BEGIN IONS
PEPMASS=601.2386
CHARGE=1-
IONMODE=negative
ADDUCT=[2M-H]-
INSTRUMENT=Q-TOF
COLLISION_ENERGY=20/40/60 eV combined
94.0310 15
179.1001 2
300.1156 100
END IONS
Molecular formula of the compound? C16H16FN3O2
Substructure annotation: amide, aniline nitrogen, benzene ring, pyridine, pyrrolidine, aryl fluoride
Record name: N-[3-fluoro-5-(pyrrolidin-1-yl)phenyl]-6-hydroxypyridine-3-carboxamide
Translate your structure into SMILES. O=C(Nc1cc(F)cc(N2CCCC2)c1)c1ccc(O)nc1
